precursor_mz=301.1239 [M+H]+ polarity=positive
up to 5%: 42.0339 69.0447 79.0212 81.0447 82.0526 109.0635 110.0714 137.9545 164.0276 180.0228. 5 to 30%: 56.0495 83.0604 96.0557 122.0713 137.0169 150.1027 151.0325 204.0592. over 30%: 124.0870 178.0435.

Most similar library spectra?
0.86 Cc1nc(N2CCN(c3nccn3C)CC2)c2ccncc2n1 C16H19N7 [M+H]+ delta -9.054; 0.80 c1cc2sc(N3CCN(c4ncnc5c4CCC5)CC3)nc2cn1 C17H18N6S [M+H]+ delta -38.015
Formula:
C14H16N6S
Note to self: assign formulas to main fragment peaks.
204.0592 C10H10N3S+; 178.0435 C8H8N3S+; 150.1027 C8H12N3+; 137.0169 C6H5N2S+; 124.0870 C6H10N3+; 122.0713 C6H8N3+; 83.0604 C4H7N2+; 56.0495 C3H6N+
Deduced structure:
Cn1ccnc1N1CCN(c2nc3cnccc3s2)CC1
Instrument:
Orbitrap ID-X
Collision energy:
60% (normalized)
